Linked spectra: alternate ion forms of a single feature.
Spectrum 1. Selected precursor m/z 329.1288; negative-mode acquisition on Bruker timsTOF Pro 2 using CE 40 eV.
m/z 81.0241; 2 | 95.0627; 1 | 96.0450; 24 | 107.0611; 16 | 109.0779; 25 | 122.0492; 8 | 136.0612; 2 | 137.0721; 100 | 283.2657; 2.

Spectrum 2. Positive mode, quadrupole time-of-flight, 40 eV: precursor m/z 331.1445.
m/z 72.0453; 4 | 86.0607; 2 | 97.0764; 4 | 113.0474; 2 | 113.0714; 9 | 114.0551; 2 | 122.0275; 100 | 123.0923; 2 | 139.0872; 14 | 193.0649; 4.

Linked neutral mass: 330.1361 from 329.1288 as [M-H]-; 330.1372 from 331.1445 as [M+H]+
Determine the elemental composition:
C13H22N4O4S
Fragment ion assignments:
from the [M+H]+ precursor, 193.0649 C6H13N2O3S+; 139.0872 C7H11N2O+; 122.0275 C3H8NO2S+; 113.0714 C5H9N2O+; 72.0453 C3H6NO+
Resolved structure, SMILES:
Cc1n[nH]c(C)c1C1COCCN1C(=O)CN(C)S(C)(=O)=O
